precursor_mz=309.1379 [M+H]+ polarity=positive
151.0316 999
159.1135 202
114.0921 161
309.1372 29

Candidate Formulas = C16H21ClN2O2 (+4.8 ppm), C15H21N2O3P (+5.3 ppm), C13H22ClF5 (-7.8 ppm), C10H20N4O7 (-8.4 ppm); 34 CHNOPSFCl formulas within 10 ppm
Formula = C16H21ClN2O2
Precursor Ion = C16H22ClN2O2+
Fragments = 159.1135 C7H15N2O2+; 151.0316 C9H8Cl+; 114.0921 C6H12NO+
Smiles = NC(C(=O)NC1CCc2cc(Cl)ccc21)C1CCOCC1
Instrument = Bruker timsTOF Pro 2
Collision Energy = 20 eV
Ccs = 179.8
